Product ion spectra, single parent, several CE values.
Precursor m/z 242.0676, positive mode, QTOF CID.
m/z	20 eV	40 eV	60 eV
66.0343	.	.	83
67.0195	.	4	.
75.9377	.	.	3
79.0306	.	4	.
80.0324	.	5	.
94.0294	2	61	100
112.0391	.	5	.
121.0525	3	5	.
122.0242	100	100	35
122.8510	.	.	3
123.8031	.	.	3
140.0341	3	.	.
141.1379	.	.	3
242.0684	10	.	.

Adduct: [M+H]+
Assign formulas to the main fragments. 94.0294 C5H4NO+; 66.0343 C4H4N+
What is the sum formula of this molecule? C11H7N5O2
Predicted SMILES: Oc1ncccc1-c1nc(-c2cnccn2)no1
